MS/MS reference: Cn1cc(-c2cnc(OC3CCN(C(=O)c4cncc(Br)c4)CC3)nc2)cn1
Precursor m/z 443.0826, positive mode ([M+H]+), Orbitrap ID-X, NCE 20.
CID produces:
{"peak_list": [[177.0771, 91, "C8H9N4O+"], [183.9395, 7, "C6H3BrNO+"], [264.9973, 5, "C11H10BrN2O+"], [267.0129, 100, "C11H12BrN2O+"], [443.0823, 3, "C19H20BrN6O2+"]]}
